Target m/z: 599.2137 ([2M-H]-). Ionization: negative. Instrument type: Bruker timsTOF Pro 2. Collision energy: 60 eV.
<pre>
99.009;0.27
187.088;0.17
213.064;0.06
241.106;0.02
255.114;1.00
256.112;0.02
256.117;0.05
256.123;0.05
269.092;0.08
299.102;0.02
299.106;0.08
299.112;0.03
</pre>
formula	C16H16N2O4
precursor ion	C32H31N4O8-
fragments	255.114 C15H15N2O2-, 187.088 C11H11N2O-, 99.009 C4H3O3-
groups	carboxylic acid, lactam, benzene ring
smiles	Cc1nc(-c2cccc(N3CC(C(=O)O)CC3=O)c2)oc1C
